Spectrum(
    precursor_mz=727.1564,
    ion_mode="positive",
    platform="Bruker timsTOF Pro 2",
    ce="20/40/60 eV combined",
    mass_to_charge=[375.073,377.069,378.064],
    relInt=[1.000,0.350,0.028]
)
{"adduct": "[2M+Na]+", "formula": "C16H17ClN2O5", "rdbe": "9"}
